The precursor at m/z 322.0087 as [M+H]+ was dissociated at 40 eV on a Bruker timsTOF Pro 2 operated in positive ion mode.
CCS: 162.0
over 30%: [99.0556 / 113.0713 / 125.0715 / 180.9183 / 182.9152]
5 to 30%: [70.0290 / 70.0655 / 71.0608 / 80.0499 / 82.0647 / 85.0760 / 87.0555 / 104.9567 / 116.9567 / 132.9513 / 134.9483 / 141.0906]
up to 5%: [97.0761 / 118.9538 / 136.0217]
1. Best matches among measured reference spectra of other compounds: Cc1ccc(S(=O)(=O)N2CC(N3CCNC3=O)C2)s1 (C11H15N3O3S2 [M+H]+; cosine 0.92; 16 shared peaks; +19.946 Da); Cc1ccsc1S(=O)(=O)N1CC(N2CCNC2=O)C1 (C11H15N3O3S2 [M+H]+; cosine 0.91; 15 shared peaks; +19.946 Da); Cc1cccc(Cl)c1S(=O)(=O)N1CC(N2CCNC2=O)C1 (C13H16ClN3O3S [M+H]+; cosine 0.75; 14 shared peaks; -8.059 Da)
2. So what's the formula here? C10H12ClN3O3S2
3. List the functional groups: sulfonamide, urea, thiophene, aryl chloride
4. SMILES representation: O=S(=O)(c1sccc1Cl)N1CC(N2CCNC2=O)C1
5. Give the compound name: 1-{1-[(3-chlorothiophen-2-yl)sulfonyl]azetidin-3-yl}imidazolidin-2-one
